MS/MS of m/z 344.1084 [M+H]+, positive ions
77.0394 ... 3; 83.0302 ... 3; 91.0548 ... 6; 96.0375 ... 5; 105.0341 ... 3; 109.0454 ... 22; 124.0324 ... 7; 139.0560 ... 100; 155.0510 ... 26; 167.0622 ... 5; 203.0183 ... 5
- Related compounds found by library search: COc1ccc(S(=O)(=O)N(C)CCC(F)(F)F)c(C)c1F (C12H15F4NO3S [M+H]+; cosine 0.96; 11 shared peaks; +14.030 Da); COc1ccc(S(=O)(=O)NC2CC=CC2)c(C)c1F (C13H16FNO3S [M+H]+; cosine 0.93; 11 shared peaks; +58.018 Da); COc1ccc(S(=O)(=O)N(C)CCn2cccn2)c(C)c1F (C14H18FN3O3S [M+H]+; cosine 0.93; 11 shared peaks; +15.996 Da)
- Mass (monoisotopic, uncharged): 343.1002
- Which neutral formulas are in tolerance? C13H16F2N5O2P (+0.5 ppm), C14H18FN3O4S (+2.7 ppm), C9H18F5N3O3S (+6.5 ppm), C13H17F4NO5 (-9.2 ppm); 77 CHNOPSFCl formulas within 10 ppm
- Neutral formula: C14H18FN3O4S
- Can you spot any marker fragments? 109.0454 = fluorobenzyl
- SMILES: COc1ccc(S(=O)(=O)Nc2nnc(C(C)(C)C)o2)c(C)c1F
- Instrument: Bruker timsTOF Pro 2
- Collision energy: 40 eV
